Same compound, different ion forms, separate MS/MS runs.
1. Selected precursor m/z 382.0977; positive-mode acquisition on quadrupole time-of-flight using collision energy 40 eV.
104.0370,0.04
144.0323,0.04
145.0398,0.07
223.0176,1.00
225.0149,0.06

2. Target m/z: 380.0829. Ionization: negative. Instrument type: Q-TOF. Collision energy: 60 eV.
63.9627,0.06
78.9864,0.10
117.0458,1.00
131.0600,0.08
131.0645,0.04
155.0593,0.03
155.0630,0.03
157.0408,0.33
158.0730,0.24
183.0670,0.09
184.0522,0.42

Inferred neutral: 381.0904 from 382.0977 as [M+H]+; 381.0902 from 380.0829 as [M-H]-
Molecular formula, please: C18H15N5O3S. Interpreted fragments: from the [M+H]+ precursor, 145.0398 C8H5N2O+. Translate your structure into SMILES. CS(=O)(=O)c1nc(C(=O)Nc2cccc(-c3cn[nH]c3)c2)c2ccccn12. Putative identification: 3-methanesulfonyl-N-[3-(1H-pyrazol-4-yl)phenyl]imidazo[1,5-a]pyridine-1-carboxamide.
